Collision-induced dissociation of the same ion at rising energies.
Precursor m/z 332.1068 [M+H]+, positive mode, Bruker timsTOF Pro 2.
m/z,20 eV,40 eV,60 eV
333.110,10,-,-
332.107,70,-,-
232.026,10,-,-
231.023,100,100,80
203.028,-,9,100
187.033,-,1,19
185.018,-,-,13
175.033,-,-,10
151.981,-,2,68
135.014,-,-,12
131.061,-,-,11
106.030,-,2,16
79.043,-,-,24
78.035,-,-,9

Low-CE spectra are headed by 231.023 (C11H7N2O2S+); high-CE spectra are headed by 203.028 (C10H7N2OS+).
fragments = 231.023 C11H7N2O2S+, 203.028 C10H7N2OS+, 187.033 C10H7N2S+, 185.018 C10H5N2S+, 175.033 C9H7N2S+, 151.981 C6H2NO2S+, 135.014 C7H5NS+, 106.030 C6H4NO+
formula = C16H17N3O3S
smiles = O=C(Nc1ccsc1C(=O)NC1CCCOC1)c1ccncc1
